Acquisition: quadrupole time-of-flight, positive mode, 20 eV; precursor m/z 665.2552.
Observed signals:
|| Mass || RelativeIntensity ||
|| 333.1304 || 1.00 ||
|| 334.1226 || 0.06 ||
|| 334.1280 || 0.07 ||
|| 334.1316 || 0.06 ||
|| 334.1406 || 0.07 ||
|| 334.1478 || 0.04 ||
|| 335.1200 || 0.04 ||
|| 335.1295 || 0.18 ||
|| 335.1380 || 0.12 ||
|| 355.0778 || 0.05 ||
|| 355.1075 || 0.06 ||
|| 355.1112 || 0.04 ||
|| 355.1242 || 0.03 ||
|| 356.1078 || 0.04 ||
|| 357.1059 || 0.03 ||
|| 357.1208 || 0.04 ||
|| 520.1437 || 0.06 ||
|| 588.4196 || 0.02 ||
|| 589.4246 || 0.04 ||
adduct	[2M+H]+
formula	C14H24N2O3S2
